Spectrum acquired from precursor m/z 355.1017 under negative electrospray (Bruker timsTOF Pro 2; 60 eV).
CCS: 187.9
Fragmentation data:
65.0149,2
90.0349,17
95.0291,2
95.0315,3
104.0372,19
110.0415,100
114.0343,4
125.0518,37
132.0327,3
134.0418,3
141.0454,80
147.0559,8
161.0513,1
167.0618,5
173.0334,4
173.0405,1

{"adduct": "[M-H]-", "formula": "C18H14F2N4O2", "smiles": "c1(NC(C)=O)cc(NC(=O)c2cnn(-c3ccccc3F)c2)ccc1F"}
